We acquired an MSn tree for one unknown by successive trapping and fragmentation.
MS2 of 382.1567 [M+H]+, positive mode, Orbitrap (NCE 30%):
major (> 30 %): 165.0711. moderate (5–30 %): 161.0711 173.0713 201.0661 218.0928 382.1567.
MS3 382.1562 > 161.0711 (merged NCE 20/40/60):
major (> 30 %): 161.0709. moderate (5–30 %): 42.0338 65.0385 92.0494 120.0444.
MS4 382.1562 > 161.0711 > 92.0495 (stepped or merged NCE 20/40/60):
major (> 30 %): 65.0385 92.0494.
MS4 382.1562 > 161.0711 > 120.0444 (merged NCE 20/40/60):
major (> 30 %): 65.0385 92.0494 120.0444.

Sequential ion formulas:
C21H21FN3O3+ -(C12H12FNO2)-> C9H9N2O+ -(C2H3N)-> C7H6NO+
{"formula": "C21H20FN3O3", "smiles": "COc1cc2c(cc1F)CCC2NC(=O)Cn1c(C)nc2ccccc2c1=O"}
